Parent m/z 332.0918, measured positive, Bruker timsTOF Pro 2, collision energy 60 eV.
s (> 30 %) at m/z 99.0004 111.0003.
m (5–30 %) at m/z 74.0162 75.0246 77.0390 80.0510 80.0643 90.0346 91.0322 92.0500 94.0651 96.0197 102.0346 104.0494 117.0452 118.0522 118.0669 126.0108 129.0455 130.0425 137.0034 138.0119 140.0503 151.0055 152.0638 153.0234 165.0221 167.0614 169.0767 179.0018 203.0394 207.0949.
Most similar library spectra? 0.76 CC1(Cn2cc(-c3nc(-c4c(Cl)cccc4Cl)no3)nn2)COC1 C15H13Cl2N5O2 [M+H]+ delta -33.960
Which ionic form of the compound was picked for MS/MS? [M+H]+
Formula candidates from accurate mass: C15H14ClN5O2 (+2.8 ppm), C10H22NO7PS (-2.8 ppm), C12H20ClF2NO3S (+7.5 ppm); 75 CHNOPSFCl formulas within 10 ppm
Elemental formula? C15H14ClN5O2
Can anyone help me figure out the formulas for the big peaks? 118.0522 C7H6N2+, 111.0003 C6H4Cl+, 77.0390 C6H5+
What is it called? 3-(2-chlorophenyl)-5-{1-[(3-methyloxetan-3-yl)methyl]-1H-1,2,3-triazol-4-yl}-1,2,4-oxadiazole
Structural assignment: CC1(Cn2cc(-c3nc(-c4ccccc4Cl)no3)nn2)COC1
